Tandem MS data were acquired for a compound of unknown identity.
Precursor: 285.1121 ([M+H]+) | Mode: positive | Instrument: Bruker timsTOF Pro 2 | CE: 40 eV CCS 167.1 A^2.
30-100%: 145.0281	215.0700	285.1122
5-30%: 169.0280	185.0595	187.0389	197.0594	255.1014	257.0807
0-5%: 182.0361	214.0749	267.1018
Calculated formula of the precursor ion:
C12H18ClN4O2+
m/z 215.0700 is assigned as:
C8H12ClN4O+
Which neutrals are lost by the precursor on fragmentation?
H2O (water) to 267.1018; C2H4 (ethylene) to 257.0807; CH2O (formaldehyde) to 255.1014; C4H8O2 (C4H8O2) to 197.0594
Write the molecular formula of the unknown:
C12H17ClN4O2
Ring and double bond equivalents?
6
Groups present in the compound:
aniline nitrogen, pyrimidine, aryl chloride
Give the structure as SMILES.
Clc1cnc(NC2CCOC2)nc1NC1CCOC1
